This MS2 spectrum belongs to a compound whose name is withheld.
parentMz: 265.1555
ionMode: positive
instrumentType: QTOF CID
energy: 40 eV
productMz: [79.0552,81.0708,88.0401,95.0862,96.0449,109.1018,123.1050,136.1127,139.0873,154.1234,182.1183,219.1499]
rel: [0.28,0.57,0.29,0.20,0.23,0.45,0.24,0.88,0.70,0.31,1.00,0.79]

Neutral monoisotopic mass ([M+H]+): 265.1555 - 1.0073 = 264.1482 Da
Searched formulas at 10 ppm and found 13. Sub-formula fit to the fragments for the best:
C14H20N2O3 +3.1 ppm, 81%
C12H17FN6 -6.2 ppm, 30%
C8H21N6O2P +7.1 ppm, 67%
C7H17FN8O2 +9.0 ppm, 51%
Fragment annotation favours C14H20N2O3, with a +3.1 ppm error and RDBE of 6.
Going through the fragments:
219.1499 C13H19N2O+, loss of formic acid (or H2O + CO) (CH2O2)
182.1183 C10H16NO2+, loss of C4H5NO
139.0873 C7H11N2O+, loss of C7H10O2
136.1127 C9H14N+, loss of C5H7NO3
81.0708 C6H9+, loss of C8H12N2O3
Correct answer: o1nc(CN2C(C(=O)O)CC3CCCCC32)cc1C with formula C14H20N2O3
